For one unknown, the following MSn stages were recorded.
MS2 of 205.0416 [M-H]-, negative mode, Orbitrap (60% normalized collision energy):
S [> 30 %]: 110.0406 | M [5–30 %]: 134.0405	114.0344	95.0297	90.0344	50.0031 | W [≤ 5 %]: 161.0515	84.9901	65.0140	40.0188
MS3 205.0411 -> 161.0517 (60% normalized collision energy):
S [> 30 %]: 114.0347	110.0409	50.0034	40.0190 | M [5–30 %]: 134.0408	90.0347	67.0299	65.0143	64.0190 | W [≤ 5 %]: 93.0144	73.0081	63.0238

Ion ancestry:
C10H6FN2O2- -(CO2)-> C9H6FN2-
{"formula": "C10H7FN2O2", "smiles": "O=C(O)c1cnn(-c2ccc(F)cc2)c1"}
